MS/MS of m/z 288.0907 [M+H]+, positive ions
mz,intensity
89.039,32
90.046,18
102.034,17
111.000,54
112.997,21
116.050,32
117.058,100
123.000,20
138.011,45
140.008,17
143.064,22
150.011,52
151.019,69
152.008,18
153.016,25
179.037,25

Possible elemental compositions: C9H18FNO6S (-1.6 ppm), C15H14ClN3O (+3.1 ppm), C14H19Cl2NO (-3.3 ppm), C8H16F2N3O4P (-4.3 ppm), C7H18ClN5O3S (+5.3 ppm); 33 CHNOPSFCl formulas within 10 ppm
Write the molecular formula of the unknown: C15H14ClN3O
What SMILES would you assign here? O=C(c1cncn1-c1ccccc1Cl)N1CC2(CC2)C1
Which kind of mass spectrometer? Bruker timsTOF Pro 2
Which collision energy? 60 eV
Collision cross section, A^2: 164.4
